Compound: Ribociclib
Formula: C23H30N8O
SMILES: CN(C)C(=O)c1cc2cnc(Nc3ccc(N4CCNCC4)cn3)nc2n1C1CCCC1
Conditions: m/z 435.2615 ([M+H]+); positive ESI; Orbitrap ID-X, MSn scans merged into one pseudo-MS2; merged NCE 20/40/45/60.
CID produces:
ion 56.049: 6 C3H6N+;
ion 135.079: 6 C7H9N3+;
ion 180.113: 9;
ion 189.114: 8 C10H13N4+;
ion 209.069: 8 C11H7N5+;
ion 210.077: 10 C11H8N5+;
ion 237.088: 12;
ion 251.104: 7 C13H11N6+;
ion 252.112: 100;
ion 267.099: 17;
ion 294.146: 83 C15H16N7+;
ion 309.133: 15 C15H15N7O+;
ion 322.141: 59 C16H16N7O+;
ion 367.198: 10 C18H23N8O+;
ion 435.261: 86 C23H31N8O+
